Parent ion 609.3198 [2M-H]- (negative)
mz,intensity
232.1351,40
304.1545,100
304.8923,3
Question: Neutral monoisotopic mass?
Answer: 305.1627
Question: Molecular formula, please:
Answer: C17H23NO4
Question: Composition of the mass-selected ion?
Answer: C34H45N2O8-
Question: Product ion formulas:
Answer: 304.1545 C17H22NO4-, 232.1351 C14H18NO2-
Question: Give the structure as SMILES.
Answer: Cc1ccc(C2OCCCC2C(=O)N(C)CCC(=O)O)cc1
Question: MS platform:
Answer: Bruker timsTOF Pro 2
Question: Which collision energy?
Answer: 20/40/60 eV combined
